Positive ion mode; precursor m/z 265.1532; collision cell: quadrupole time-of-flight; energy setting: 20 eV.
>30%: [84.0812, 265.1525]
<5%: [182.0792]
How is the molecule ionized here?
[M+H]+
Best-fit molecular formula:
C12H19F3N2O
Precursor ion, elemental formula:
C12H20F3N2O+
Assign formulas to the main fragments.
84.0812 C5H10N+
Diagnostic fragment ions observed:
84.0812 = tetrahydropyridinium (piperidine type)
Q: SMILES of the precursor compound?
O=C(C1CCCCN1)N1CCCC(C(F)(F)F)C1
